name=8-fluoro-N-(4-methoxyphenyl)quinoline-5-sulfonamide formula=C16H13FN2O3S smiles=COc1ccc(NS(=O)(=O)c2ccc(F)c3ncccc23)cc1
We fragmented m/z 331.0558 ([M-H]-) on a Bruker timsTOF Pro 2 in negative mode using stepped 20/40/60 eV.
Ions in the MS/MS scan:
{146.0412, 100} (C9H5FN-)
{210.0032, 49} (C9H5FNO2S-)
{316.0326, 53} (C15H9FN2O3S-)
{331.0561, 66} (C16H12FN2O3S-)
